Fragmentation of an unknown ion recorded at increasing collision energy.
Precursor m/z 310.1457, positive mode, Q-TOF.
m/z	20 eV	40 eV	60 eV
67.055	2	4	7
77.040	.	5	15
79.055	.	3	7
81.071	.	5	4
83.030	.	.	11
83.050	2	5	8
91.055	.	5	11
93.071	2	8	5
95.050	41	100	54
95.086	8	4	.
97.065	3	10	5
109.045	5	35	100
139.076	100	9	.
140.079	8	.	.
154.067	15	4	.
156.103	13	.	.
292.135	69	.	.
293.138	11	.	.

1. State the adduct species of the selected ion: [M+H]+
2. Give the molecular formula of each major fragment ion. 292.135 C16H19FNO3+; 156.103 C8H14NO2+; 154.067 C8H9FNO+; 109.045 C7H6F+; 97.065 C6H9O+
3. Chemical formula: C16H20FNO4
4. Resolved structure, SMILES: O=C(Cc1ccccc1F)NCC(C(=O)O)C1CCOCC1
